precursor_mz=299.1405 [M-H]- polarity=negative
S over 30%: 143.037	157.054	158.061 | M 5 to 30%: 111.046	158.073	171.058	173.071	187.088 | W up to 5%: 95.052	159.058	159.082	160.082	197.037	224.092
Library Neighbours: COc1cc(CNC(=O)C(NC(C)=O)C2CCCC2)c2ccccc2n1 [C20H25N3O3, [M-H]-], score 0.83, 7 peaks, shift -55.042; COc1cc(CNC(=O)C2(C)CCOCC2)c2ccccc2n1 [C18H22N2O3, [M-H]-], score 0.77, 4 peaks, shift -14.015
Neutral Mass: 300.1474
Candidate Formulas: C8H22FN6O3P (+0.9 ppm), C17H20N2O3 (+1.3 ppm), C15H25O4P (-4.2 ppm); 33 CHNOPSFCl formulas within 10 ppm
Formula: C17H20N2O3
Fragments: 158.061 C10H8NO-; 157.054 C10H7NO-; 143.037 C9H5NO-
Smiles: COc1cc(CNC(=O)C2CC(C)(O)C2)c2ccccc2n1
Instrument: Bruker timsTOF Pro 2
Collision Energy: 40 eV
Ccs: 176.8
